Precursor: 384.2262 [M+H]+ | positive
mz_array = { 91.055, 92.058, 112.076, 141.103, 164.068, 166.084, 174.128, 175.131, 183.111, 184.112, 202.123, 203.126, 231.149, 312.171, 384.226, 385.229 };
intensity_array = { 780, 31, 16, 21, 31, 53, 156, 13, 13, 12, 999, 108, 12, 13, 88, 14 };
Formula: C20H28F3N3O
Precursor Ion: C20H29F3N3O+
Groups: amide; tertiary amine; benzene ring; piperidine; pyrrolidine; trifluoromethyl
Smiles: O=C(NCC1CCN(CC(F)(F)F)C1)C1CCN(Cc2ccccc2)CC1
Instrument: Bruker timsTOF Pro 2
Collision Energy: 40 eV
Ccs: 190.2
